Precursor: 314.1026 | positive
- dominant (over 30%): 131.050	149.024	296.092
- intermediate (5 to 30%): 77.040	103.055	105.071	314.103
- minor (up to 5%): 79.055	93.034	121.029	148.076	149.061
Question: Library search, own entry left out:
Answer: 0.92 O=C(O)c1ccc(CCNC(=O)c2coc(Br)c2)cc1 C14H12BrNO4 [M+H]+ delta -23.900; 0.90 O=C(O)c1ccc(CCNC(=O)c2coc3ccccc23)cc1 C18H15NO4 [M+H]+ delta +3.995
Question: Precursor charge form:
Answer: [M+H]+
Question: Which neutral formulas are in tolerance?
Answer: C13H11F4N5 (+0.8 ppm), C17H15NO5 (+1.0 ppm), C9H19N3O7S (+3.0 ppm), C12H16ClN5O3 (+3.7 ppm), C15H14F3NO3 (+8.8 ppm); 52 CHNOPSFCl formulas within 10 ppm
Question: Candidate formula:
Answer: C17H15NO5
Question: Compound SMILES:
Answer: O=C(O)c1ccc(CCNC(=O)c2cccc3c2OCO3)cc1
Question: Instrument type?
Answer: Bruker timsTOF Pro 2
Question: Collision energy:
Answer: 20/40/60 eV combined
Question: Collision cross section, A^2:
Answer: 170.2
